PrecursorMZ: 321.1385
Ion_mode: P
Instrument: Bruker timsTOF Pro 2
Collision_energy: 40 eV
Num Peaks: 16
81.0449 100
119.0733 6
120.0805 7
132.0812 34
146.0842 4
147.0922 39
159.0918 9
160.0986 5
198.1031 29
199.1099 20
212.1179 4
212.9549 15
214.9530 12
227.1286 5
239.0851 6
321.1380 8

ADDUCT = [M+H]+
FORMULA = C15H20N4O2S
SMILES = CCS(=O)(=O)N1CCc2c(cccc2NCc2ncc[nH]2)C1
